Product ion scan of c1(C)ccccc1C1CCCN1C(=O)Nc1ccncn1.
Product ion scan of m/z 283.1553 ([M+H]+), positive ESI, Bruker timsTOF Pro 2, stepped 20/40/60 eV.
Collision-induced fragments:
- LESS ABUNDANT [5–30 %]: 115.0553 [C9H7+]; 117.0709 [C9H9+]; 129.0705 [C10H9+]; 130.0784 [C10H10+]; 162.1286 [C11H16N+]; 188.1079 [C12H14NO+]
- ABUNDANT [> 30 %]: 91.0553 [C7H7+]; 96.0567 [C4H6N3+]; 105.0709 [C8H9+]; 119.0502; 145.1021 [C11H13+]; 283.1563 [C16H19N4O+]
Collision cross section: 169.0
